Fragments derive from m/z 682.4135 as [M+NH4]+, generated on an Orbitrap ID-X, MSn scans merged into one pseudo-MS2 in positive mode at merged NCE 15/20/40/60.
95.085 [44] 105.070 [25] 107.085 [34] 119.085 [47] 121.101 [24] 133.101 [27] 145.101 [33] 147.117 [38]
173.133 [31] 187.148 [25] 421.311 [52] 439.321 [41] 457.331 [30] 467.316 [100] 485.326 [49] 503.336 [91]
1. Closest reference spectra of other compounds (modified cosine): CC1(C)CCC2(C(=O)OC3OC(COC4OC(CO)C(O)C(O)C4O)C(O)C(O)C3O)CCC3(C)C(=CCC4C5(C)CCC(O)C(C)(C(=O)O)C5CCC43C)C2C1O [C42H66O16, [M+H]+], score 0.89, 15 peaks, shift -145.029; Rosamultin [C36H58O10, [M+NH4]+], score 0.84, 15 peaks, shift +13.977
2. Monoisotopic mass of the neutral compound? 664.3823
3. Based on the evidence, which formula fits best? C36H56O11
4. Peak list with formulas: 503.336 C30H47O6+; 485.326 C30H45O5+; 467.316 C30H43O4+; 439.321 C29H43O3+; 421.311 C29H41O2+; 147.117 C11H15+; 119.085 C9H11+; 95.085 C7H11+
5. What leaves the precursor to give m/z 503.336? C6H13NO5
6. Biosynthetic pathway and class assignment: Terpenoids / Triterpenoids / Ursane and Taraxastane triterpenoids
7. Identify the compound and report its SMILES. CC1CCC2(C(=O)OC3OC(CO)C(O)C(O)C3O)CCC3(C)C(=CCC4C5(C)CCC(O)C(C)(C(=O)O)C5CCC43C)C2C1(C)O
8. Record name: Ilexsaponin A1
9. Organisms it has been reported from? Ilex pubescens, Ilex rotunda, Ilex pernyi and 6 more
